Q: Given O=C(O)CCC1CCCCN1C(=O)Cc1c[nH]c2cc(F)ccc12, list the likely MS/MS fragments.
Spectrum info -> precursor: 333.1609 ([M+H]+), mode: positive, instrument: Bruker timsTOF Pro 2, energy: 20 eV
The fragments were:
140.1077:100[C8H14NO+] 333.1614:80[C18H22FN2O3+] 158.1181:52[C8H16NO2+] 148.0564:35[C9H7FN+] 315.1502:2[C18H20FN2O2+]
